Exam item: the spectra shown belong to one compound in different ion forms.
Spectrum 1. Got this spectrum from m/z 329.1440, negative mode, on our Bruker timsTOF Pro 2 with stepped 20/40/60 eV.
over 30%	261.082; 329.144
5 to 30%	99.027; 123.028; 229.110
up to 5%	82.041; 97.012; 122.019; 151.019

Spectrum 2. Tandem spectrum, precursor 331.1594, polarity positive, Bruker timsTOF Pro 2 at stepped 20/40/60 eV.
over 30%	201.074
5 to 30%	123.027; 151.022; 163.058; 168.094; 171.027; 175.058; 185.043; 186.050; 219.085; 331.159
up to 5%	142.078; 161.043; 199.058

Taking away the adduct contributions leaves 330.1513 from 329.1440 as [M-H]-; 330.1521 from 331.1594 as [M+H]+.
{"formula": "C17H22N4OS", "fragments": "from the [M+H]+ precursor, 219.085 C13H15OS+, 201.074 C13H13S+, 186.050 C12H10S+, 171.027 C11H7S+, 151.022 C8H7OS+", "name": "2-(cyclopentylsulfanyl)-5-methyl-N-[(1-methyl-1H-1,2,4-triazol-5-yl)methyl]benzamide", "smiles": "c1(C)ccc(SC2CCCC2)c(C(=O)NCc2ncnn2C)c1"}
